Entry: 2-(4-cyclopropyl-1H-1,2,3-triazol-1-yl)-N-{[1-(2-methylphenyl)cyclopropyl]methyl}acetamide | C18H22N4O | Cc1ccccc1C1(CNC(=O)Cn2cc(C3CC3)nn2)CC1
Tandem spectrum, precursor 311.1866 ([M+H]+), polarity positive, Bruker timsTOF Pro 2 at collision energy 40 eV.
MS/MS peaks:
strong (>30%): 117.070 145.102
medium (5-30%): 115.055 105.071 142.078 130.077 91.055 129.070 143.086 110.072
weak (<5%): 157.102 128.063
CCS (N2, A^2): 176.9
